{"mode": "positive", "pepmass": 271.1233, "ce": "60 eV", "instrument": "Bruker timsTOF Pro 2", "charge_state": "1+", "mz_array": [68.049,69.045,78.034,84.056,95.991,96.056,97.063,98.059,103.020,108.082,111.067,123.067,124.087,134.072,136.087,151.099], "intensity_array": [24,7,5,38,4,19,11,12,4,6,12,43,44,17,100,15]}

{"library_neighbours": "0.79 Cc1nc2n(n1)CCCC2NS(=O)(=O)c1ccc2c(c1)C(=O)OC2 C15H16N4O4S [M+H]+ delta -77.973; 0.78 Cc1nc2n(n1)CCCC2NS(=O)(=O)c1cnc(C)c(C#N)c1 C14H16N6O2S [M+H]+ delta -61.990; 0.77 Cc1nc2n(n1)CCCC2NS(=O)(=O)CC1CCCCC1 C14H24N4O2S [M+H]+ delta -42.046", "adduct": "[M+H]+", "neutral_mass": "270.1150", "formula": "C11H18N4O2S", "precursor_ion": "C11H19N4O2S+", "rdbe": "5", "smiles": "Cc1nc2n(n1)CCCC2NS(=O)(=O)C1(C)CC1"}
